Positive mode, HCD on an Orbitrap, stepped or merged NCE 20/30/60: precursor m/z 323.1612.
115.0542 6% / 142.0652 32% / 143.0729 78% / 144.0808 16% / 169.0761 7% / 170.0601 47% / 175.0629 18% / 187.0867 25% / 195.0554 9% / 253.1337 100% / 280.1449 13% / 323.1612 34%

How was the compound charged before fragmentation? [M+H]+. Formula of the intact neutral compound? C17H18N6O. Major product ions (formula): 253.1337 C16H17N2O+, 170.0601 C11H8NO+, 143.0729 C10H9N+. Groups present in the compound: amide; benzene ring; pyridine. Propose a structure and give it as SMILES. Cc1ccnc2ccc(C(=O)NC3(c4nn[nH]n4)CCCC3)cc12.
